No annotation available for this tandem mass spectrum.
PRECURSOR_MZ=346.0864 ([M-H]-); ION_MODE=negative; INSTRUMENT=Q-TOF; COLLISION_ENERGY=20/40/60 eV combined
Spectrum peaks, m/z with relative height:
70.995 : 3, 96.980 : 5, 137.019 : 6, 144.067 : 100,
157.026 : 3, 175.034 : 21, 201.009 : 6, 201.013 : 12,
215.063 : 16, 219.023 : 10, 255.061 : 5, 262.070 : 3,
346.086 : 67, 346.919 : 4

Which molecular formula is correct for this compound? C16H17N3O4S
What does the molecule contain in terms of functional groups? carboxylic acid, amide, pyridine, morpholine, thiazole
Resolved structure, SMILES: O=C(Cc1csc(-c2cccnc2)n1)N1CCOC(CC(=O)O)C1
Library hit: 2-(4-{2-[2-(pyridin-3-yl)-1,3-thiazol-4-yl]acetyl}morpholin-2-yl)acetic acid
